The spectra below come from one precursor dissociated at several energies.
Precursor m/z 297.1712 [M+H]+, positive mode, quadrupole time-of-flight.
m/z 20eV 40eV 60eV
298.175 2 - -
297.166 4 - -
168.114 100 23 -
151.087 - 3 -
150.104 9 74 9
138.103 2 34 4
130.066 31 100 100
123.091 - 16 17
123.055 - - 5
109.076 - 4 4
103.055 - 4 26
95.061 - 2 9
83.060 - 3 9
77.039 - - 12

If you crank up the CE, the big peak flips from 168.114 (C8H14N3O+) to 130.066 (C9H8N+).
- Interpreted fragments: 168.114 C8H14N3O+, 150.104 C8H12N3+, 138.103 C7H12N3+, 130.066 C9H8N+, 123.091 C7H11N2+, 77.039 C6H5+
- Assigned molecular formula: C17H20N4O
- Predicted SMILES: Cn1ccnc1C1OCCC1NCc1cccc2cc[nH]c12
- Chemical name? (2S,3S)-N-[(1H-indol-7-yl)methyl]-2-(1-methyl-1H-imidazol-2-yl)oxolan-3-amine
